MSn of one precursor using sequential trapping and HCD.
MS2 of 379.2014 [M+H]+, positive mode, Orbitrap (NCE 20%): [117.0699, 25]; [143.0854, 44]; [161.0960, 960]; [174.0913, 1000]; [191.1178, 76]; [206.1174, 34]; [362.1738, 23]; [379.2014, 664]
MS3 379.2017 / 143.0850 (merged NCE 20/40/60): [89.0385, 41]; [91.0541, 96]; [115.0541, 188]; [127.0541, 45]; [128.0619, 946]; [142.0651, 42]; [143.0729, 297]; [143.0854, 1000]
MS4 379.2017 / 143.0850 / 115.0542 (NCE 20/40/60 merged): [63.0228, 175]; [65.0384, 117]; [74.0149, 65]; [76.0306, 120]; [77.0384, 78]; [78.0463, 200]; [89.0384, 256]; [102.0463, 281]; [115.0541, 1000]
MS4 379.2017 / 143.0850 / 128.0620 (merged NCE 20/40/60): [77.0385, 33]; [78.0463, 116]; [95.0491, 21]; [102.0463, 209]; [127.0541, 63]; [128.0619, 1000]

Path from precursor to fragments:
C23H27N2O3+, minus C12H16N2O3 gives C11H11+, minus C2H4 gives C9H7+
C23H27N2O3+, minus C12H16N2O3 gives C11H11+, minus CH3 gives C10H8+
1. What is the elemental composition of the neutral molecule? C23H26N2O3
2. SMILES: COc1ccc2[nH]cc(CCNC(=O)C3(c4ccccc4)CCOCC3)c2c1
